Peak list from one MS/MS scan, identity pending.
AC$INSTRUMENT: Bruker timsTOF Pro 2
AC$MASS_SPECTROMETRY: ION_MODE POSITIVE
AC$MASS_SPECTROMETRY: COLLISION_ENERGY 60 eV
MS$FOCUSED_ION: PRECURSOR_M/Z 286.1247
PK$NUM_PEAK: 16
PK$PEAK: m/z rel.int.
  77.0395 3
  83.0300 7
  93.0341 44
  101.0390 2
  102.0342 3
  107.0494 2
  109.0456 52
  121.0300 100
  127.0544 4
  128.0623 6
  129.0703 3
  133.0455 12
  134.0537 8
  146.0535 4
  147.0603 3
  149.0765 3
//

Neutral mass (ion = [M+H]+): 286.1247 - 1.0073 = 285.1174 Da.
Accurate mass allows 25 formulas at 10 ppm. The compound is C17H16FNO2 (+3.2 ppm, 10 rings plus double bonds).
MS2 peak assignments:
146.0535 C10H7F+, loss of C7H10NO2
134.0537 C9H7F+, loss of C8H10NO2
133.0455 C9H6F+, loss of C8H11NO2
128.0623 C10H8+, loss of C7H9FNO2
127.0544 C10H7+, loss of C7H10FNO2
121.0300 C7H5O2+, loss of C10H12FN
109.0456 C7H6F+, loss of C10H11NO2; fluorobenzyl
The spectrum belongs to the C17H16FNO2 compound O=C(c1ccccc1O)N1CCC(c2cccc(F)c2)C1.
